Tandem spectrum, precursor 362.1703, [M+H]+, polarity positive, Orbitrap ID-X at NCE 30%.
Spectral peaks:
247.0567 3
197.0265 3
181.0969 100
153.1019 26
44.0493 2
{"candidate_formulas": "C18H23N3O5 (-2.1 ppm), C18H26ClF2NO2 (+2.8 ppm), C22H23N3S (+4.9 ppm); 31 CHNOPSFCl formulas within 5 ppm", "formula": "C18H23N3O5", "fragments": "181.0969 C9H13N2O2+, 153.1019 C8H13N2O+", "smiles": "CC(C(=O)Nc1ccc(OC)c(OC)c1)N1C(=O)NC2(CCCC2)C1=O"}
